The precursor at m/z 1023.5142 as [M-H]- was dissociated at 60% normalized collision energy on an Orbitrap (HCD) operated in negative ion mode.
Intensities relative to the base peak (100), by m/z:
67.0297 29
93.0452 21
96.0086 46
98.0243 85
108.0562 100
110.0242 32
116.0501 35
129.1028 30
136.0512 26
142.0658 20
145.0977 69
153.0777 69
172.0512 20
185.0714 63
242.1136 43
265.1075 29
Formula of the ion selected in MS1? C50H67N14O10-. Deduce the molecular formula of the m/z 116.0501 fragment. C8H6N-. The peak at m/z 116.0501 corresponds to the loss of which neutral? C42H61N13O10. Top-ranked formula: C50H68N14O10. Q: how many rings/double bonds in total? 24. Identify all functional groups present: carboxylic acid; amide; lactam; guanidine; benzene ring; indole; imidazole. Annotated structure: CCCCC(NC(C)=O)C(=O)NC1CC(=O)NCCCCC(C(=O)O)NC(=O)C(Cc2c[nH]c3ccccc23)NC(=O)C(CCCN=C(N)N)NC(=O)C(Cc2ccccc2)NC(=O)C(Cc2cnc[nH]2)NC1=O. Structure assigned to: Bremelanotide.
